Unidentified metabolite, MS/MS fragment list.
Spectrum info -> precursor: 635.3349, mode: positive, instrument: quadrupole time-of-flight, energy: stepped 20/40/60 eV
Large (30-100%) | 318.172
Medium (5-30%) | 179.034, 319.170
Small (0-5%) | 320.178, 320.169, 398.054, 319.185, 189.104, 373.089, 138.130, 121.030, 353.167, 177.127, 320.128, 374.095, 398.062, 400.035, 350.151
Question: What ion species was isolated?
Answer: [2M+H]+
Question: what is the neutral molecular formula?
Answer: C18H23NO4
Question: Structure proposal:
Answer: CC=CCC1CCCN(C(=O)c2ccc(OCC(=O)O)cc2)C1
